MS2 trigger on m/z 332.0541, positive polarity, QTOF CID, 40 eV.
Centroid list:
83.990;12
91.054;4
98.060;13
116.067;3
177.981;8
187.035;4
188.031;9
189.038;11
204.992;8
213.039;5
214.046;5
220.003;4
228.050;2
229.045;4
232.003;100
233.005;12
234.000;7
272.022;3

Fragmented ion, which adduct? [M+H]+
Propose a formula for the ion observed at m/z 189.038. C6H4F3N4+
What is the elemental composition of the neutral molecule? C10H8F3N7OS
Calculate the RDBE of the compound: 9
Which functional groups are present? methoxy; pyrimidine; trifluoromethyl
Structure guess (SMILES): COCc1nnc(Sc2cc(C(F)(F)F)nc3ncnn23)[nH]1
